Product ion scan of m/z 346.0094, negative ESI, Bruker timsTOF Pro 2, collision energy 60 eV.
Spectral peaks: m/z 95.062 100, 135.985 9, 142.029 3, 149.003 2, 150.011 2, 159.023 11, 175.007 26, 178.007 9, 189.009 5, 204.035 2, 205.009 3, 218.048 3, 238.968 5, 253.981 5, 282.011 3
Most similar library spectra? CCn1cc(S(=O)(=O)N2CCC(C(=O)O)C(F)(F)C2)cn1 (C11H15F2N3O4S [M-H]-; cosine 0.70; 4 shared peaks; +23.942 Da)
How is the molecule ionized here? [M-H]-
Proposed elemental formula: C12H14ClN3O3S2
Exercise: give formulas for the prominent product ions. 253.981 C9H5ClN3O2S-, 238.968 C9H4ClN2O2S-, 159.023 C5H7N2O2S-, 135.985 C6H2NOS-, 95.062 C5H7N2-
Total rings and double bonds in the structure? 7
Structure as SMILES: CCn1cc(S(=O)(=O)Nc2cccc(Cl)c2S(C)=O)cn1
Name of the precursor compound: N-(3-chloro-2-methanesulfinylphenyl)-1-ethyl-1H-pyrazole-4-sulfonamide
